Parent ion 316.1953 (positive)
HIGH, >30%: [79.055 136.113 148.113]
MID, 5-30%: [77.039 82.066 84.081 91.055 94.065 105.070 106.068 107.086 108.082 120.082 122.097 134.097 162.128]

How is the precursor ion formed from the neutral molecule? [M+H]+. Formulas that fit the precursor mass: C11H24F3N5O2 (-0.6 ppm), C16H27ClFN3 (+0.9 ppm), C16H29NO3S (+3.8 ppm); 13 CHNOPSFCl formulas within 10 ppm. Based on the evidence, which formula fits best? C16H29NO3S. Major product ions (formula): 162.128 C11H16N+; 148.113 C10H14N+; 136.113 C9H14N+; 120.082 C8H10N+; 108.082 C7H10N+; 91.055 C7H7+; 79.055 C6H7+; 77.039 C6H5+. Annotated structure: CCS(=O)(=O)CCN1CC(C)(C)OC2(CC3CCC2C3)C1. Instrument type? Bruker timsTOF Pro 2. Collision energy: 60 eV.
